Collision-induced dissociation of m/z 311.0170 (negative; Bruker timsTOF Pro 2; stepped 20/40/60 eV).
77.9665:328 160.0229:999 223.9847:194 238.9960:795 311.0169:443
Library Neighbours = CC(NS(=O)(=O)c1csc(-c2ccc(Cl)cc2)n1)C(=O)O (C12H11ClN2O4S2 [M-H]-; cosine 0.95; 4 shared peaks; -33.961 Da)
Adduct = [M-H]-
Candidate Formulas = C12H12N2O4S2 (+1.4 ppm), C15H9ClN4S (+2.0 ppm), C11H8F4O6 (-4.6 ppm), C8H12ClF3O7 (+6.1 ppm), C12H6F6O3 (+6.9 ppm); 89 CHNOPSFCl formulas within 10 ppm
Formula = C12H12N2O4S2
Precursor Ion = C12H11N2O4S2-
Fragments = 238.9960 C9H7N2O2S2-, 160.0229 C9H6NS-, 77.9665 NO2S-
Smiles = CC(NS(=O)(=O)c1csc(-c2ccccc2)n1)C(=O)O
Name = (2R)-2-(2-phenyl-1,3-thiazole-4-sulfonamido)propanoic acid
